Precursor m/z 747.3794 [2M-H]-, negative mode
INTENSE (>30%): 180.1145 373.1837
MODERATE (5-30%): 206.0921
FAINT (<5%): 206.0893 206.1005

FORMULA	C17H25F3N4O2
FRAGMENTS	180.1145 C9H14N3O-
RDBE	6
SMILES	FC(F)(F)C1CCC(NC(=O)NCc2c(CC)c(CC)n[nH]c2=O)CC1
NAME	3-[(5,6-diethyl-3-oxo-2,3-dihydropyridazin-4-yl)methyl]-1-[4-(trifluoromethyl)cyclohexyl]urea
INSTRUMENT	Bruker timsTOF Pro 2
COLLISION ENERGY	40 eV
CCS	264.0
